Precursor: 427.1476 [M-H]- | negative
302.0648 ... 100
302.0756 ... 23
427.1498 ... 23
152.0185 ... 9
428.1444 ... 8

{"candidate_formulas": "C18H28N4O4S2 (-0.7 ppm), C16H28O13 (+4.4 ppm), C20H26F2N2O4S (-7.6 ppm); 199 CHNOPSFCl formulas within 10 ppm", "formula": "C18H28N4O4S2", "fragments": "302.0648 C11H16N3O3S2-, 152.0185 C7H6NOS-", "smiles": "CC(=O)NCc1ccc(S(=O)(=O)N2CCN(C(=O)NC3CCCCC3)CC2)s1", "instrument": "Bruker timsTOF Pro 2", "collision_energy": "20 eV", "ccs": "192.3"}
